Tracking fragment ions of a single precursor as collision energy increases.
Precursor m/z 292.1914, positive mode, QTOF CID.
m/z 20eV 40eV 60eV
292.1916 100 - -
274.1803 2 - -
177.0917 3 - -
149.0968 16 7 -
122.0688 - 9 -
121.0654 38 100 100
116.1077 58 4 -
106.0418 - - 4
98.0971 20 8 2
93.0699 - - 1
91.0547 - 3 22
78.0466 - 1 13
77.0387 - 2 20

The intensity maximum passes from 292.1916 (C17H26NO3+) at low energy to 121.0654 (C8H9O+) at high energy.
ADDUCT: [M+H]+
FRAGMENTS: 149.0968 C10H13O+, 121.0654 C8H9O+, 116.1077 C6H14NO+, 98.0971 C6H12N+, 91.0547 C7H7+, 78.0466 C6H6+, 77.0387 C6H5+
FORMULA: C17H25NO3
SMILES: COc1ccc(CC(C)C(=O)N2CCC(O)CC2C)cc1
